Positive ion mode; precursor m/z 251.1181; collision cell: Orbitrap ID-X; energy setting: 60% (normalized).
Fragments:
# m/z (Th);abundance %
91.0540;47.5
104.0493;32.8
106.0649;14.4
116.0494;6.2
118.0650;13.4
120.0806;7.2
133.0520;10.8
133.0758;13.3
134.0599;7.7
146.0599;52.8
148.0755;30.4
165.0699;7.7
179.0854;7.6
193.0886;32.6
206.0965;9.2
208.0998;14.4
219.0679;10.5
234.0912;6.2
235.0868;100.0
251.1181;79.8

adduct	[M+H]+
neutral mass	250.1106
precursor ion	C16H15N2O+
fragments	235.0868 C15H11N2O+, 219.0679 C15H9NO+, 208.0998 C14H12N2+, 133.0758 C8H9N2+, 91.0540 C7H7+
diagnostic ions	91.0540 = benzyl/tropylium
formula	C16H14N2O
rdbe	11
class	Organoheterocyclic compounds / Diazanaphthalenes
np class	Alkaloids; Anthranilic acid alkaloids; Quinazoline alkaloids
groups	benzene ring, pyrimidine
smiles	c1ccc2c(c1)c(=O)nc(Cc1ccccc1)n2C
name	Arborine
main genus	Glycosmis
